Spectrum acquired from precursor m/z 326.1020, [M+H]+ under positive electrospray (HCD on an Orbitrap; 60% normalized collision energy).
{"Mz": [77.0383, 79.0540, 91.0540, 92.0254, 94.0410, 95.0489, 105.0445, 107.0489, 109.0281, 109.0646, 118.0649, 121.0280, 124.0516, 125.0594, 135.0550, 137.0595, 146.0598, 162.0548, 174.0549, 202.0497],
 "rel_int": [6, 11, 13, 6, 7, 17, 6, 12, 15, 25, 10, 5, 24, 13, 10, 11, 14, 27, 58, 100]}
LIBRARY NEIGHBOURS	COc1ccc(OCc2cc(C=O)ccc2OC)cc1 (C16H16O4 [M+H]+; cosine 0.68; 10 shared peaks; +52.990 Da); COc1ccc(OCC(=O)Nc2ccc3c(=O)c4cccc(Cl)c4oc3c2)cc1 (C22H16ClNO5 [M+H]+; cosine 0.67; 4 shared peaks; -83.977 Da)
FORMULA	C18H15NO5
RDBE	12
NAME	2-(4-methoxyphenoxy)-N-(2-oxo-2H-chromen-4-yl)acetamide
SMILES	COc1ccc(OCC(=O)Nc2cc(=O)oc3ccccc23)cc1
